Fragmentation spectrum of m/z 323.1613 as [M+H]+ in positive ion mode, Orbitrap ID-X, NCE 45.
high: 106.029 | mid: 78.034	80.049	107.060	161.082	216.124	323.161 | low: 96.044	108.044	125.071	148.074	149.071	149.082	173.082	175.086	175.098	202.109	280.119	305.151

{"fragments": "107.060 C6H7N2+; 106.029 C6H4NO+; 78.034 C5H4N+", "formula": "C17H18N6O", "rdbe": "12", "name": "1-{5-METHYL-[1,2,4]TRIAZOLO[4,3-A]PYRIDIN-3-YL}-4-(PYRIDINE-3-CARBONYL)PIPERAZINE", "smiles": "Cc1cccc2nnc(N3CCN(C(=O)c4cccnc4)CC3)n12"}
